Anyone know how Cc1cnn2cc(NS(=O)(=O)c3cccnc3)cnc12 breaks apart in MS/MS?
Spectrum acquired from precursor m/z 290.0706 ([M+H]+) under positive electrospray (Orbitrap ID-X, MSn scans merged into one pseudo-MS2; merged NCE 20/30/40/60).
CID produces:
148.074	999	C7H8N4+
290.071	747	C12H12N5O2S+
120.056	742	C6H6N3+
93.045	600
121.063	507
147.066	400	C7H7N4+
94.052	269
79.041	150	C5H5N+
42.034	91
66.034	48
68.037	47
226.109	45
95.048	37
41.026	29
144.011	27	C5H6NO2S+
54.034	26
52.018	23
